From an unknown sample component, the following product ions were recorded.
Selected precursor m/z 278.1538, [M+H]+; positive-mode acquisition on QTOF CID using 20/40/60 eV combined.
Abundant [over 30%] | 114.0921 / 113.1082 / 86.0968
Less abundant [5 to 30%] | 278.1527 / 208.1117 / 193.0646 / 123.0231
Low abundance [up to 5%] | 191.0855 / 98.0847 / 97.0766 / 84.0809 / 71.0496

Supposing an [M+H]+ ion, M works out to 278.1538 - 1.0073 = 277.1465 Da.
Mass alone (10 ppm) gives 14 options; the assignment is C11H23N3O3S, error +1.8 ppm, RDBE 2.
Fragment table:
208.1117 C7H18N3O2S+, loss of C4H6O
193.0646 C6H13N2O3S+, loss of piperidine (C5H11N)
114.0921 C6H12NO+, loss of C5H12N2O2S
113.1082 C6H13N2+, loss of C5H11NO3S
86.0968 C5H12N+, loss of C6H12N2O3S
Substructure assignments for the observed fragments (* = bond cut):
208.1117 *NCCNS(=O)(=O)N1CCCCC1
193.0646 *S(=O)(=O)NCCNC(=O)C(C)C
114.0921 *CCNC(=O)C(C)C
86.0968 *N1CCCCC1
The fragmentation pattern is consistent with CC(C)C(=O)NCCNS(=O)(=O)N1CCCCC1, formula C11H23N3O3S.
